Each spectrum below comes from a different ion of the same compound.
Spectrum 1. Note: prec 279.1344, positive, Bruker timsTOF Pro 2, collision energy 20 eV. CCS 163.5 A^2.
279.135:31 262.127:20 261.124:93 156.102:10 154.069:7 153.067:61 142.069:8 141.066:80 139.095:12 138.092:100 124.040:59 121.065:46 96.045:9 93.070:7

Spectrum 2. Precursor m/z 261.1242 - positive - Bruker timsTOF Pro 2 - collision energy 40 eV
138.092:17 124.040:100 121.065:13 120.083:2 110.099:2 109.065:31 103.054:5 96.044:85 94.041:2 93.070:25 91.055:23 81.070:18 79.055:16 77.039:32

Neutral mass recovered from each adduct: 278.1271 from 279.1344 as [M+H]+; 278.1275 from 261.1242 as [M+H-H2O]+.
Q: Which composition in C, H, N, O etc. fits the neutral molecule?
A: C14H18N2O4
Q: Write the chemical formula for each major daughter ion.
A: from the [M+H-H2O]+ precursor, 124.040 C6H6NO2+, 109.065 C7H9O+, 96.044 C5H6NO+, 93.070 C7H9+, 77.039 C6H5+
Q: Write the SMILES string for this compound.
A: Cc1cc(CC(=O)N2CCC3(CC2)CC3C(=O)O)no1
